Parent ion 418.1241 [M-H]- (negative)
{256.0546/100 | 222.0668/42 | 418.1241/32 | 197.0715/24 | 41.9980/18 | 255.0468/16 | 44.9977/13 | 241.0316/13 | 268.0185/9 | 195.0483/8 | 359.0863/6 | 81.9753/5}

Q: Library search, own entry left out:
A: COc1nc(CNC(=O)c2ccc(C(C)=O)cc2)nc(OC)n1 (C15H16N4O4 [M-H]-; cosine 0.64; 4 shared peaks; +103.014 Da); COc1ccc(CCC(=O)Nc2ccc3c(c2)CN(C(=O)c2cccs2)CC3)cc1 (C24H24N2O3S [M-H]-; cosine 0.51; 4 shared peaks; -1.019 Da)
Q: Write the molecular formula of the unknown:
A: C23H21N3O3S
Q: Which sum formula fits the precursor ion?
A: C23H20N3O3S-
Q: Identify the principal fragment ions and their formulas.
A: 256.0546 C13H10N3OS-, 222.0668 C13H8N3O-, 41.9980 CNO-
Q: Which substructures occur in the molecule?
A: amide, lactam, methoxy, benzene ring, pyridine
Q: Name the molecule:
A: 3-(3-methoxyphenyl)-N-(6-methyl-5-oxo-5,6-dihydropyrido[2,3-b][1,5]benzothiazepin-9-yl)propanamide
Q: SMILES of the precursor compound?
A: COc1cccc(CCC(=O)Nc2ccc3c(c2)Sc2ncccc2C(=O)N3C)c1
Q: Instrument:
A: Orbitrap ID-X
Q: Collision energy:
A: NCE 45%
